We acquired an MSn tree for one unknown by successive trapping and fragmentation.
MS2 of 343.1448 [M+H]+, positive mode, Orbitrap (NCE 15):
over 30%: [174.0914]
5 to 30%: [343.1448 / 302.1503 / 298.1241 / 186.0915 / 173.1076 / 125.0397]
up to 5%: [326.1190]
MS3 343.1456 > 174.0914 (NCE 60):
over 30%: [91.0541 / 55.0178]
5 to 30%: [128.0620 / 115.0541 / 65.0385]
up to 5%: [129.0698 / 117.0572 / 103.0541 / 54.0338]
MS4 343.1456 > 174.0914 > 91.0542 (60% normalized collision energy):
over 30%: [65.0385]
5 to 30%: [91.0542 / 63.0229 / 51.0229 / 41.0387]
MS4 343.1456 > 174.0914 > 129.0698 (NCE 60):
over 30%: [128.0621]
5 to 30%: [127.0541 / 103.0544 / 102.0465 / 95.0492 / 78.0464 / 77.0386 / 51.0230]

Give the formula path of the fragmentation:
C19H20FN2O3+ -(C8H8FNO2)-> C11H12NO+ -(C4H5NO)-> C7H7+
C19H20FN2O3+ -(C8H8FNO2)-> C11H12NO+ -(CH3NO)-> C10H9+
1. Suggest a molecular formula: C19H19FN2O3
2. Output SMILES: O=C(COc1ccc(F)cc1)NC1CCC(=O)NC1c1ccccc1
